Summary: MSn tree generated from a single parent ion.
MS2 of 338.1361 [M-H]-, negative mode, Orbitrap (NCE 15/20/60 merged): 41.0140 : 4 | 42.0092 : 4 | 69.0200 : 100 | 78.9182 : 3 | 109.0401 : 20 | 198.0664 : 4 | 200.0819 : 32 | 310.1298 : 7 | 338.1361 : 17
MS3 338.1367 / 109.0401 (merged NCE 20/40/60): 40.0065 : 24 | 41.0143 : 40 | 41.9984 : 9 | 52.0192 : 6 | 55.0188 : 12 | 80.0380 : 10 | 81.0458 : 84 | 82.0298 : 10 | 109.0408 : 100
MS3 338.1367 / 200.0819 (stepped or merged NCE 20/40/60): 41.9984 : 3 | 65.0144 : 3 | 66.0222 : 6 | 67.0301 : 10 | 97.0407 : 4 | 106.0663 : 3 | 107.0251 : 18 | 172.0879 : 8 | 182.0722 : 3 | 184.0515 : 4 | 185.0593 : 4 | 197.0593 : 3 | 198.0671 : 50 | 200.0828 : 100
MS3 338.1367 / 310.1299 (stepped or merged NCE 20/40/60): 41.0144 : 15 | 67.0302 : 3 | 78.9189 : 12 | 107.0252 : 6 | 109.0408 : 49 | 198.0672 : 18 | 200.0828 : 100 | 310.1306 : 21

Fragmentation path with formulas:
C16H16N7O2-, minus C11H11N5O gives C5H5N2O-
C16H16N7O2-, minus C5H6N4O gives C11H10N3O-
C16H16N7O2-, minus N2 gives C16H16N5O2-
1. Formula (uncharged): C16H17N7O2
2. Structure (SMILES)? Cn1ccnc1C(=O)c1cccc(NC(=O)CCCn2cnnn2)c1
